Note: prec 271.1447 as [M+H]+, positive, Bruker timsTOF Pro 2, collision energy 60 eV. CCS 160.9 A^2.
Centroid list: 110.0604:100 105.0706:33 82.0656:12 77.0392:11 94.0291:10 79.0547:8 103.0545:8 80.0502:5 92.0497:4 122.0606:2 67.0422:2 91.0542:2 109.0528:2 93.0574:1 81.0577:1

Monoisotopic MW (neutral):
270.1368
Parent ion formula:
C16H19N2O2+
Key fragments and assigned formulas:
110.0604 C6H8NO+, 105.0706 C8H9+, 103.0545 C8H7+, 94.0291 C5H4NO+, 82.0656 C5H8N+, 80.0502 C5H6N+, 79.0547 C6H7+, 77.0392 C6H5+
Calculated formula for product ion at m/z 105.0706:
C8H9+
What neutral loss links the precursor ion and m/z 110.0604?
C10H11NO
Motif-indicating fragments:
77.0392 = phenyl
Anyone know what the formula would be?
C16H18N2O2
Ring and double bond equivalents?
9
Contained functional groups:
amide, benzene ring, pyridine
Deduced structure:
c1(C)ccc(OCC(=O)NCc2ccccc2C)cn1
